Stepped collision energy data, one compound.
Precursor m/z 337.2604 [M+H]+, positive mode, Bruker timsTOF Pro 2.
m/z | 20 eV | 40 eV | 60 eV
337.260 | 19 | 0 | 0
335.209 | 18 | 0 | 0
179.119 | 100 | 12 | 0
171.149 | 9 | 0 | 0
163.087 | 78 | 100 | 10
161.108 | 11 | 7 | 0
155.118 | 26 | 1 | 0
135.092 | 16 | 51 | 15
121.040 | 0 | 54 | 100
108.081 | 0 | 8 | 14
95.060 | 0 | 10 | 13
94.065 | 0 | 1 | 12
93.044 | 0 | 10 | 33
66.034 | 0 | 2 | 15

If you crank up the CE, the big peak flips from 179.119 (C10H15N2O+) to 121.040 (C6H5N2O+).
- Which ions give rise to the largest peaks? 179.119 C10H15N2O+; 163.087 C9H11N2O+; 161.108 C10H13N2+; 155.118 C8H15N2O+; 135.092 C8H11N2+; 121.040 C6H5N2O+; 108.081 C7H10N+; 95.060 C5H7N2+
- What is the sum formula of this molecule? C18H32N4O2
- Deduced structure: O1CCN(CCNCC2CCCOC2c2cnn(C)c2)C(C)(C)C1
